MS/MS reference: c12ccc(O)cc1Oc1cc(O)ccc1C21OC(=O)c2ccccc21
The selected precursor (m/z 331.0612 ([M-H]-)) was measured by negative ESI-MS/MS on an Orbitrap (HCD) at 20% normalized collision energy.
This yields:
strong (>30%): 286.062 [C19H10O3-] 287.070 [C19H11O3-] 331.060 [C20H11O5-]
